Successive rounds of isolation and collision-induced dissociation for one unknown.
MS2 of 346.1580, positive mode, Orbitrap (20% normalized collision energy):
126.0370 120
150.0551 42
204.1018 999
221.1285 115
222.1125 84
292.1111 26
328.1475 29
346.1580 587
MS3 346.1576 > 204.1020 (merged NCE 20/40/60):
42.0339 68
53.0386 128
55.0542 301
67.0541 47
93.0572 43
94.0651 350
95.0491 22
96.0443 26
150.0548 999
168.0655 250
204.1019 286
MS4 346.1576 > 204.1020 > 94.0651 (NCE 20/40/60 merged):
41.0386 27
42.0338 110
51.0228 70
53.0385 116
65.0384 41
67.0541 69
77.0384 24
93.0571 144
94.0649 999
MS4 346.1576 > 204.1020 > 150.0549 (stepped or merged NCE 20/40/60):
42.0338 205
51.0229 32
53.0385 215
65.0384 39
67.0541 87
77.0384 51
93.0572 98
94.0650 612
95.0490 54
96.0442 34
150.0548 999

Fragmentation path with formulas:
C18H24N3O2S+ -(C6H10N2S)-> C12H14NO2+ -(C6H6O2)-> C6H8N+
C18H24N3O2S+ -(C6H10N2S)-> C12H14NO2+ -(C4H6)-> C8H8NO2+
What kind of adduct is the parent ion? [M+H]+. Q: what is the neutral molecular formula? C18H23N3O2S. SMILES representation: c1(CCNC(=O)c2c(C)cc(C)n(CC3CC3)c2=O)csc(C)n1.
